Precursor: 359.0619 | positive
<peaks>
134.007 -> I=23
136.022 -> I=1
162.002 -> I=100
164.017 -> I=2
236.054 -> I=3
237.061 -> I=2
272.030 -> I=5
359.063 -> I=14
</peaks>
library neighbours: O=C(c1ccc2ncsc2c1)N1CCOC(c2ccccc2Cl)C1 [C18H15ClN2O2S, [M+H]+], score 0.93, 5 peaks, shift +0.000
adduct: [M+H]+
neutral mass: 358.0543
formula: C18H15ClN2O2S
fragments: 162.002 C8H4NOS+, 134.007 C7H4NS+
smiles: c1(C(=O)N2CCOC(c3cccc(Cl)c3)C2)ccc2ncsc2c1
name: 6-[2-(3-chlorophenyl)morpholine-4-carbonyl]-1,3-benzothiazole
instrument: Bruker timsTOF Pro 2
collision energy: 40 eV
ccs: 187.6
